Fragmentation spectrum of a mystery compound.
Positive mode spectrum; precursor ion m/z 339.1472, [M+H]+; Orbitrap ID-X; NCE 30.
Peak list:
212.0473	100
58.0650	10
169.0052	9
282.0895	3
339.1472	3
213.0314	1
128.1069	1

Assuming [M+H]+, what neutral mass results? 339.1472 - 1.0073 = 338.1399 Da.
Accurate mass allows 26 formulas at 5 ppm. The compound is C17H23ClN2O3 (+0.6 ppm, 7 rings plus double bonds).
Here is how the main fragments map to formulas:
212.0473 C10H11ClNO2+, loss of C7H13NO
169.0052 C8H6ClO2+, loss of C9H18N2O
58.0650 C3H8N+, loss of C14H16ClNO3
Interpreted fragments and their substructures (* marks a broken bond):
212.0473 *CCN(*)C(=O)c1ccc(OC)c(Cl)c1
169.0052 *C(=O)c1ccc(OC)c(Cl)c1
Assigned: 4-(3-chloro-4-methoxybenzoyl)-8-ethyl-1-oxa-4,8-diazaspiro[4.5]decane / C17H23ClN2O3 / CCN1CCC2(CC1)OCCN2C(=O)c1ccc(OC)c(Cl)c1
